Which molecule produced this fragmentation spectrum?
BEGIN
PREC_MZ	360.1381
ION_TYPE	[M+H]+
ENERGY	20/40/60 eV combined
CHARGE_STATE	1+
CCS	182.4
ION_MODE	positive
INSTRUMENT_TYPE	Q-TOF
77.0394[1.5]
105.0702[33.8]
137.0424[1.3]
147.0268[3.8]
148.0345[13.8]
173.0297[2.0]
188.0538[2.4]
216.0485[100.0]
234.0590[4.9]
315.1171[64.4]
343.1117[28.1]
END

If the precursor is [M+H]+, then M = 360.1381 - 1.0073 = 359.1308 Da.
80 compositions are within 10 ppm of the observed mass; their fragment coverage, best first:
C9H23FN7O3PS +1.0 ppm, 99%
C18H21N3O3S +1.3 ppm, 99%
C10H23ClFN7O2S +0.5 ppm, 83%
Candidate C18H21N3O3S preferred (+1.3 ppm, RDBE 10); candidates such as C9H23FN7O3PS achieve the same coverage only with more heteroatom kinds.
Peak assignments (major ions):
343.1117 C18H19N2O3S+, loss of ammonia (H3N)
315.1171 C17H19N2O2S+, loss of formamide (or NH3 + CO) (CH3NO)
216.0485 C12H10NOS+, loss of C6H12N2O2
105.0702 C8H9+, loss of C10H13N3O3S
Bond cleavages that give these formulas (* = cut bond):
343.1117 *C(=O)C1C(C)OCCN1C(=O)c1csc(Cc2ccc(C)cc2)n1
315.1171 *C1C(C)OCCN1C(=O)c1csc(Cc2ccc(C)cc2)n1
216.0485 *C(=O)c1csc(Cc2ccc(C)cc2)n1
105.0702 *Cc1ccc(C)cc1
Confirmed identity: (2R,3S)-2-methyl-4-{2-[(4-methylphenyl)methyl]-1,3-thiazole-4-carbonyl}morpholine-3-carboxamide, C18H21N3O3S, Cc1ccc(Cc2nc(C(=O)N3CCOC(C)C3C(N)=O)cs2)cc1
